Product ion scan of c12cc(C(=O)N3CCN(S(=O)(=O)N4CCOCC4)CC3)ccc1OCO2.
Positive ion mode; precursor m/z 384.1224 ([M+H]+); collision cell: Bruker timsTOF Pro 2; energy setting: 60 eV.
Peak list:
strong (>30%): 149.024 [C8H5O3+] 121.029 [C7H5O2+]
medium (5-30%): 65.039 [C5H5+]
Ion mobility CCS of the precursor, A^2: 186.9
